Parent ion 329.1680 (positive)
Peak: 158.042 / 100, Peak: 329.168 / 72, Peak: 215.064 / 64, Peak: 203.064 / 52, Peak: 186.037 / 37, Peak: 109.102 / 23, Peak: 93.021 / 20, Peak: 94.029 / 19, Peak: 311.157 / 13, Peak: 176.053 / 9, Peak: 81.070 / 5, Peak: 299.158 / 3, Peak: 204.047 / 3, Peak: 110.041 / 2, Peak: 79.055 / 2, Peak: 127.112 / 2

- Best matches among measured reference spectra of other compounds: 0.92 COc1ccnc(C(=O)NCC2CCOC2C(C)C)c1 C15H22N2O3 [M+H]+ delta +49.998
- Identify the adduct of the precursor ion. [M+H]+
- What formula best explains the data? C16H22F2N2O3
- Peak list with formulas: 311.157 C16H21F2N2O2+, 215.064 C9H9F2N2O2+, 203.064 C8H9F2N2O2+, 186.037 C8H6F2NO2+, 158.042 C7H6F2NO+, 109.102 C8H13+, 94.029 C5H4NO+, 93.021 C5H3NO+
- Annotated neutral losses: H2O (water) to 311.157
- Identify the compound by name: 6-(2,2-difluoroethoxy)-N-[2-(2-methyloxan-4-yl)ethyl]pyridine-2-carboxamide
- Structure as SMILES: CC1CC(CCNC(=O)c2cccc(OCC(F)F)n2)CCO1
- MS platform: Bruker timsTOF Pro 2
- Collision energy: 20/40/60 eV combined
- CCS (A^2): 176.6
